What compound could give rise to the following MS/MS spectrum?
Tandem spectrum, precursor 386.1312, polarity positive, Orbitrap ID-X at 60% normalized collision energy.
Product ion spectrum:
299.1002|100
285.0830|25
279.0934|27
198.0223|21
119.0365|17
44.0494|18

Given [M+H]+, one obtains M = 386.1312 - 1.0073 = 385.1239 Da.
Elemental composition C20H17F2N3O3 (+0.3 ppm, RDBE 13), picked from 61 formulas within 5 ppm.
How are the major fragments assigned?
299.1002 C17H13F2N2O+, loss of C3H5NO2
285.0830 C16H11F2N2O+, loss of C4H7NO2
279.0934 C17H12FN2O+, loss of C3H6FNO2
198.0223 C11H3FN2O+, loss of C9H15FNO2
44.0494 C2H6N+, loss of C18H12F2N2O3
Annotated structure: Sarafloxacin (C20H17F2N3O3), O=C(O)c1cn(-c2ccc(F)cc2)c2cc(N3CCNCC3)c(F)cc2c1=O
